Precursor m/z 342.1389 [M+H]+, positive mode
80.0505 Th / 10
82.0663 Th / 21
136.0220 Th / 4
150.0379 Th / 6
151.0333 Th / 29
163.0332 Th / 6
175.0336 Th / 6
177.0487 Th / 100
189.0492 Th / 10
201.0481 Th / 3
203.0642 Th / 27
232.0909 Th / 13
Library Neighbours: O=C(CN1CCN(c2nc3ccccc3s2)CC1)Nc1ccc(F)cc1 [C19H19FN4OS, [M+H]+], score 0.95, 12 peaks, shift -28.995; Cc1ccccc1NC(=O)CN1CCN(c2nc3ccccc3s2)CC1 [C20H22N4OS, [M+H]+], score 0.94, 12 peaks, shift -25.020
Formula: C17H19N5OS
Smiles: c1ccc2sc(N3CCN(Cc4noc(C5CC5)n4)CC3)nc2c1
Instrument: Bruker timsTOF Pro 2
Collision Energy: 40 eV
Ccs: 187.2
